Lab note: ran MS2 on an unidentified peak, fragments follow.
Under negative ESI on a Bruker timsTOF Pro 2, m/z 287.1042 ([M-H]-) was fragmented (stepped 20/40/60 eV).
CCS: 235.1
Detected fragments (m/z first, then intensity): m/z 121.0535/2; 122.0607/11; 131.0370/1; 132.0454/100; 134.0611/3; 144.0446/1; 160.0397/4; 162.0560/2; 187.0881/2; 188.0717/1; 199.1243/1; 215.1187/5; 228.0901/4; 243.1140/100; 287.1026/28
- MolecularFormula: C15H16N2O4
- SMILES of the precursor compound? C1CCC(C(=O)O)N(C(=O)c2cc3nc(C)ccc3o2)C1
